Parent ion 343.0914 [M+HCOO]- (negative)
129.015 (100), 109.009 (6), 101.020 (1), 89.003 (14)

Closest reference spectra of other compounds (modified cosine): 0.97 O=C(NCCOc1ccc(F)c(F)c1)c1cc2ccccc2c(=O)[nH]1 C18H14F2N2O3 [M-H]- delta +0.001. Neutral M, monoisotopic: 298.0929. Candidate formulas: C14H13F3N2O2 (+1.0 ppm), C17H15FN2S (-2.7 ppm), C13H18ClF3O2 (-5.2 ppm), C11H14N4O6 (+6.2 ppm); 46 CHNOPSFCl formulas within 10 ppm. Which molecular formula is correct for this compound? C14H13F3N2O2. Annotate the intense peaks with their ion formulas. 129.015 C6H3F2O-; 109.009 C6H2FO-; 89.003 C6HO-. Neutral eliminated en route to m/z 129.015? C9H11FN2O3. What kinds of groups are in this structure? alcohol; benzene ring; pyridine; aryl fluoride. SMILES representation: c1cc(F)nc(NCC(O)COc2ccc(F)c(F)c2)c1. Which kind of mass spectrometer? Bruker timsTOF Pro 2. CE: 60 eV. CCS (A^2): 172.8.
